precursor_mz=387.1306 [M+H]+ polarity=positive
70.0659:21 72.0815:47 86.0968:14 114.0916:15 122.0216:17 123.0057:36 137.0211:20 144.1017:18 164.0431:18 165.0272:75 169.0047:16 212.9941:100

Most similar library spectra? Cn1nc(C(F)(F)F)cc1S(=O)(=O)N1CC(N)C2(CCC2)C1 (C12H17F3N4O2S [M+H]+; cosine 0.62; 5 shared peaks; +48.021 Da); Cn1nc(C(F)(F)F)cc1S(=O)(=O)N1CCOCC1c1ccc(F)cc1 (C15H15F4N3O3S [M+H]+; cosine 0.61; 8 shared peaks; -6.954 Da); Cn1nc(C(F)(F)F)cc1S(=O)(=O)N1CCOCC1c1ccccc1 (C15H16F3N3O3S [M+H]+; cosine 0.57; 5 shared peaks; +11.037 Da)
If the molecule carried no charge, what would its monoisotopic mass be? 386.1236
Suggest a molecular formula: C13H21F3N4O4S
Peak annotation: 212.9941 C5H4F3N2O2S+, 72.0815 C4H10N+, 70.0659 C4H8N+
Propose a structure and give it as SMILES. CC1COCC(CO)(CNS(=O)(=O)c2cc(C(F)(F)F)nn2C)N1C
Instrument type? Bruker timsTOF Pro 2
Energy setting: 60 eV
Collision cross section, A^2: 188.1
